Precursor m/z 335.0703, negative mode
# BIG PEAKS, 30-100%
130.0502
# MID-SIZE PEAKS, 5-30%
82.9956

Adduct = [M-H]-
Candidate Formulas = C17H13N4O2P (-0.1 ppm), C15H16N2O5S (-1.2 ppm), C10H11F3N6O4 (-5.4 ppm); 102 CHNOPSFCl formulas within 10 ppm
Formula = C15H16N2O5S
Smiles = Cc1oc(-c2cccs2)nc1CC(=O)N1CCOC(C(=O)O)C1
Instrument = Bruker timsTOF Pro 2
Collision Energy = 60 eV
Ccs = 182.2
